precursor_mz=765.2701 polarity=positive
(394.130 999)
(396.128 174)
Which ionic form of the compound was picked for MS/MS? [2M+Na]+
Anyone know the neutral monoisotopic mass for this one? 371.1401
Top-ranked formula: C20H22ClN3O2
MS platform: Bruker timsTOF Pro 2
Energy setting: 20 eV
Collision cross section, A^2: 263.5
